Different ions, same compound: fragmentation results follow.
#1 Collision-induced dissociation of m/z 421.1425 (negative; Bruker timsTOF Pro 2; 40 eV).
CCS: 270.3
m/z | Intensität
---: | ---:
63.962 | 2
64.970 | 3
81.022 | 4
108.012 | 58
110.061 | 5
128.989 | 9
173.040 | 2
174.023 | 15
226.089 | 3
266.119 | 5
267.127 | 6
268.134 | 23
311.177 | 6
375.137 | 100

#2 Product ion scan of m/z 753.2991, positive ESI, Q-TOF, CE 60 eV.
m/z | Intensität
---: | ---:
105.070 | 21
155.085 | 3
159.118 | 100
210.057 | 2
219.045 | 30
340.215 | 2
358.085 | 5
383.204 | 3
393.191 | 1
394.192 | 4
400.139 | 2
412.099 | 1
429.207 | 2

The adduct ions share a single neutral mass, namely 376.1443 from 421.1425 as [M+HCOO]-, 376.1459 from 753.2991 as [2M+H]+.
Formula: C19H24N2O4S
Fragments: from the [M+HCOO]- precursor, 375.137 C19H23N2O4S-, 268.134 C17H18NO2-, 174.023 C6H8NO3S-, 128.989 C4H3NO2S-, 108.012 C2H6NO2S-
Smiles: Cc1cccc(C2(NC(=O)c3coc(S(=O)(=O)N(C)C)c3)CCCC2)c1
